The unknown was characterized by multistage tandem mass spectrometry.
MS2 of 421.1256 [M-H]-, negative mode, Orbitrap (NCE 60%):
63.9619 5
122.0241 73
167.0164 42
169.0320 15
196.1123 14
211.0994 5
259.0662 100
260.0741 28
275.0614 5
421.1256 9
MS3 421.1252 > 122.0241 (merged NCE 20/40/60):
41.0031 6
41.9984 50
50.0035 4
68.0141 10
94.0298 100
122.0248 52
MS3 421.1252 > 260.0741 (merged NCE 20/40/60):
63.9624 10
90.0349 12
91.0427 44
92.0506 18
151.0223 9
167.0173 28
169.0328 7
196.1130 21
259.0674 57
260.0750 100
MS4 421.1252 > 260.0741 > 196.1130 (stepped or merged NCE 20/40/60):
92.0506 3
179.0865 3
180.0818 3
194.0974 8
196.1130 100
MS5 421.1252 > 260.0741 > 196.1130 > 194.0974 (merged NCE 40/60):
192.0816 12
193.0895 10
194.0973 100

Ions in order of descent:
C20H25N2O4S2- -(C6H11NO2S)-> C14H14NO2S-
{"formula": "C20H26N2O4S2", "name": "N-{4-[(cyclohexylamino)sulfonyl]phenyl}-2,5-dimethylbenzenesulfonamide", "smiles": "Cc1ccc(C)c(S(=O)(=O)Nc2ccc(S(=O)(=O)NC3CCCCC3)cc2)c1"}
